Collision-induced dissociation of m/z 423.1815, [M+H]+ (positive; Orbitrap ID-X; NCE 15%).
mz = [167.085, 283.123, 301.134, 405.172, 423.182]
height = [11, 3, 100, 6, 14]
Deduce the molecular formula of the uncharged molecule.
C26H22N4O2
Annotation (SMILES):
O=C(NC(c1ccccc1)C(NC(=O)c1ccccn1)c1ccccc1)c1ccccn1
